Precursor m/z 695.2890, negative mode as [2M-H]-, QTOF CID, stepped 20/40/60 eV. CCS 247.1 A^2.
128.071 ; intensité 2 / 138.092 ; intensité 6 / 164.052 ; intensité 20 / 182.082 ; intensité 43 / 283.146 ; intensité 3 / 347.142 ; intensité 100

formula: C18H21FN2O4
fragments: 283.146 C17H19N2O2-; 182.082 C9H12NO3-; 164.052 C9H7FNO-; 138.092 C8H12NO-
smiles: O=C(O)C1CCCN(C(=O)CCN2C(=O)CCc3cc(F)ccc32)C1
